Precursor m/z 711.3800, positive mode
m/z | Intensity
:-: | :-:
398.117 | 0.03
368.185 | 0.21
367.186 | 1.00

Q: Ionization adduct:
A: [2M+Na]+
Q: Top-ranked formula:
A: C17H24N6O2
Q: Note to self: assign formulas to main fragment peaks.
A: 367.186 C17H24N6NaO2+
Q: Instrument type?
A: Bruker timsTOF Pro 2
Q: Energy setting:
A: stepped 20/40/60 eV
